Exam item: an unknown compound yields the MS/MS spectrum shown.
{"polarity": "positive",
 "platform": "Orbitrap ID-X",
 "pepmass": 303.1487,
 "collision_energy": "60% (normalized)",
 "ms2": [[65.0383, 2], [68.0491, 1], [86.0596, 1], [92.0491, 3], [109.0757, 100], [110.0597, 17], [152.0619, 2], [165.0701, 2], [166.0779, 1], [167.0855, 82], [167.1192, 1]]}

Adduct [M+H]+ -> M = 303.1487 - 1.0073 = 302.1414 Da
Formula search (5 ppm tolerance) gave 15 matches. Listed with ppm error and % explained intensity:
C10H16F2N8O -0.3 ppm, 100%
C12H22N4O3S +0.5 ppm, 97%
C20H18N2O -1.6 ppm, 100%
C12H20ClFN6 -2.6 ppm, 91%
C13H15FN8 +3.5 ppm, 91%
Candidate C20H18N2O preferred (-1.6 ppm, RDBE 13); candidates such as C10H16F2N8O achieve the same coverage only with more heteroatom kinds.
Observed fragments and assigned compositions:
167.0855 C13H11+, loss of C7H8N2O
109.0757 C6H9N2+, loss of C14H10O
92.0491 C6H6N+, loss of C14H13NO
Product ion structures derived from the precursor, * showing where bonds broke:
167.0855 *Cc1ccc(-c2ccccc2)cc1
109.0757 *Nc1ccc(C)cn1
92.0491 *c1ccc(C)cn1
Solution: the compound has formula C20H18N2O and SMILES Cc1ccc(NC(=O)Cc2ccc(-c3ccccc3)cc2)nc1.
